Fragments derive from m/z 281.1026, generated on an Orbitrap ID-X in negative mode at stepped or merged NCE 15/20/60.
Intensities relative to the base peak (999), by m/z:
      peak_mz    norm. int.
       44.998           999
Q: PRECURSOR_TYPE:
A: [M+HCOO]-
Q: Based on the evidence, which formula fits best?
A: C13H16O4
Q: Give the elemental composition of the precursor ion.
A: C14H17O6-
Q: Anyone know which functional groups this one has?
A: ketone, alcohol, benzene ring
Q: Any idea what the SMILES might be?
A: CC(C)(O)C1Oc2ccc(C(C)=O)cc2C1O
